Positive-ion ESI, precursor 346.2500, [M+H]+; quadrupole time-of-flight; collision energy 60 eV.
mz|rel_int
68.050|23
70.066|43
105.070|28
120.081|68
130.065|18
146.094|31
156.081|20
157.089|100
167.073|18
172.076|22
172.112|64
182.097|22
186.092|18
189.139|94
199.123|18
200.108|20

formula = C20H31N3O2
smiles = Cc1cc(CN(C)C)cc(NC(=O)C2CCCN2C(=O)C(C)(C)C)c1
